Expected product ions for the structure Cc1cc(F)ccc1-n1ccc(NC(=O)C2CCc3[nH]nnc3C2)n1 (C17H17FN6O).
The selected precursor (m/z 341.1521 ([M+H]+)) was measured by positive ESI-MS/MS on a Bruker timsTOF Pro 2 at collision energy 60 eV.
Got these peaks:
77.0399 <0.326>
94.0658 <0.370>
109.0455 <0.418> <C7H6F+>
135.0485 <0.661>
148.0567 <0.777>
151.0676 <0.394>
160.0443 <1.000> <C9H5FN2+>
175.0673 <0.443> <C10H8FN2+>
Collision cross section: 186.3
